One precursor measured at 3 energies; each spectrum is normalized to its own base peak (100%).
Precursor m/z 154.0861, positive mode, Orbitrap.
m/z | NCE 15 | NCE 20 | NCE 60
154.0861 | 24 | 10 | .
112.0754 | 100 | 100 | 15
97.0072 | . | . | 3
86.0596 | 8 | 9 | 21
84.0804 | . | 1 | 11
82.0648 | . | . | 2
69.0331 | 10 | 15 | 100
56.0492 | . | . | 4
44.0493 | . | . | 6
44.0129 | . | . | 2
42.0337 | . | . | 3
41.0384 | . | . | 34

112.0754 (C6H10NO+) is most intense at low collision energy but is overtaken by 69.0331 (C4H5O+) at high collision energy.
1. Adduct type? [M+H-H2O]+
2. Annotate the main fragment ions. 112.0754 C6H10NO+, 86.0596 C4H8NO+, 84.0804 C5H10N+, 69.0331 C4H5O+, 41.0384 C3H5+
3. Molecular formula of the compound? C8H13NO3
4. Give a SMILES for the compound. CC(CC(=O)O)N1CCCC1=O
